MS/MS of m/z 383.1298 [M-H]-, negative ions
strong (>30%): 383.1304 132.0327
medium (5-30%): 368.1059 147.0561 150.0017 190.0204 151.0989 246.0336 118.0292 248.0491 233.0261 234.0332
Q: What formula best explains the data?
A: C18H20N6O2S
Q: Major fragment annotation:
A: 368.1059 C17H16N6O2S-; 248.0491 C11H10N3O2S-; 246.0336 C11H8N3O2S-; 234.0332 C10H8N3O2S-; 233.0261 C8H5N6OS-; 190.0204 C7H4N5S-; 151.0989 C7H11N4-; 150.0017 C7H4NOS-
Q: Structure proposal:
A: C1CCN(C(=O)c2csc(Nc3ccc(OC)cc3)n2)C(c2nc[nH]n2)C1
Q: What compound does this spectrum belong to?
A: N-(4-methoxyphenyl)-4-[2-(1H-1,2,4-triazol-3-yl)piperidine-1-carbonyl]-1,3-thiazol-2-amine
Q: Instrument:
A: Bruker timsTOF Pro 2
Q: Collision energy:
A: stepped 20/40/60 eV
Q: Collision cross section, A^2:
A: 206.9
